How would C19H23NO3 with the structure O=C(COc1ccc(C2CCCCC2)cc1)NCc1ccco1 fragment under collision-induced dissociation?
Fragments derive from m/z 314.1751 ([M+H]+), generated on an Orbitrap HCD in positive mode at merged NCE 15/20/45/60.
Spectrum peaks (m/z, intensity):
44.049 34
53.038 139
55.054 30
81.033 966
83.085 38
91.054 43
107.049 139
146.096 64
164.070 999
190.122 39
246.149 50
314.175 202
